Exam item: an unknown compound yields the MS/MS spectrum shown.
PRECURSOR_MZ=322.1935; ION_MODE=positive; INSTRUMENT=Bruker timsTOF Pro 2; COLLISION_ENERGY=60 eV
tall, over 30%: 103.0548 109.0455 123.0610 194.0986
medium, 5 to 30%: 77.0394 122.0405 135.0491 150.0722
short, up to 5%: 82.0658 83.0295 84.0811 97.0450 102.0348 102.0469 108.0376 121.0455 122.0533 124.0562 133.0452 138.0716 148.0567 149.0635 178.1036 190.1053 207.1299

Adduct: [M+H]+
Exact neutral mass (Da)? 321.1853
Which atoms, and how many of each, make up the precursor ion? C17H25FN3O2+
Which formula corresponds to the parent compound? C17H24FN3O2
Structural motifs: amide, primary amine, tertiary amine, benzene ring, piperidine, morpholine, aryl fluoride
What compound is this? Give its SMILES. NC1CCCN(C(=O)C(c2ccccc2F)N2CCOCC2)C1
